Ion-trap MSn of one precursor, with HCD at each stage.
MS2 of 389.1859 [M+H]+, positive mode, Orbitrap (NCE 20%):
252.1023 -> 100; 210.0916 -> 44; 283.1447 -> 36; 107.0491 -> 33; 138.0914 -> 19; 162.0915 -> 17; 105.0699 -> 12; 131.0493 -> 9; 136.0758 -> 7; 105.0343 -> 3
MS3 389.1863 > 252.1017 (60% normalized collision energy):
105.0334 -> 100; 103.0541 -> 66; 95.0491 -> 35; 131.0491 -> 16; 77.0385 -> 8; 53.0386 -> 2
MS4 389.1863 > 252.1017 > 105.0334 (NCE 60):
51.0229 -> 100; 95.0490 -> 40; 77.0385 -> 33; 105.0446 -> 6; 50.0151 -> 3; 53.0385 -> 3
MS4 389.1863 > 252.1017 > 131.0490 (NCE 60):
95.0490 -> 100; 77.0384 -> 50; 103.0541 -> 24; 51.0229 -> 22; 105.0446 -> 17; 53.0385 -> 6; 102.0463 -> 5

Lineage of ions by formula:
C24H25N2O3+ -(C8H11NO)-> C16H14NO2+ -(C9H9NO)-> C7H5O+
C24H25N2O3+ -(C8H11NO)-> C16H14NO2+ -(C7H7NO)-> C9H7O+
- Which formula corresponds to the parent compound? C24H24N2O3
- Suggested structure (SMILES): CN(Cc1ccc(O)cc1)C(=O)CC(NC(=O)c1ccccc1)c1ccccc1
